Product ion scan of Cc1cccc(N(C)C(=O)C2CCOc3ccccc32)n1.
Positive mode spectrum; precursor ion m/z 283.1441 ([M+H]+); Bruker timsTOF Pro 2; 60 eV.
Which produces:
"m/z (Th)","Int.","label"
"65.039","4","C5H5+"
"77.039","38","C6H5+"
"79.055","29","C6H7+"
"81.058","6","C5H7N+"
"82.065","2","C5H8N+"
"91.055","3","C7H7+"
"92.050","23","C6H6N+"
"103.055","28","C8H7+"
"105.070","100","C8H9+"
"108.069","18","C6H8N2+"
"115.055","4","C9H7+"
"121.076","4","C7H9N2+"
"123.092","26","C7H11N2+"
"131.050","2","C9H7O+"
"133.065","16","C9H9O+"
